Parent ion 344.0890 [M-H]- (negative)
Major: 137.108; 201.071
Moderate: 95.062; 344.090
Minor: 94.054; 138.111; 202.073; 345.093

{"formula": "C14H17F2N3O3S", "fragments": "137.108 C8H13N2-; 94.054 C5H6N2-", "rdbe": "7", "smiles": "Cc1nn(C(C)C)c(C)c1S(=O)(=O)Nc1c(O)cc(F)cc1F", "name": "N-(2,4-difluoro-6-hydroxyphenyl)-3,5-dimethyl-1-(propan-2-yl)-1H-pyrazole-4-sulfonamide", "instrument": "Bruker timsTOF Pro 2", "collision_energy": "20/40/60 eV combined", "ccs": "169.2"}
